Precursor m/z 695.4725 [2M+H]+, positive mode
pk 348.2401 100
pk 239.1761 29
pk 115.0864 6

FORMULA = C18H29N5O2
FRAGMENTS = 348.2401 C18H30N5O2+, 239.1761 C13H23N2O2+, 115.0864 C5H11N2O+
NAME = 2-(2-cyclohexylacetamido)-N-[2-(3-cyclopropyl-4H-1,2,4-triazol-4-yl)ethyl]propanamide
SMILES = CC(NC(=O)CC1CCCCC1)C(=O)NCCn1cnnc1C1CC1
INSTRUMENT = Bruker timsTOF Pro 2
COLLISION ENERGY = stepped 20/40/60 eV
CCS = 257.6
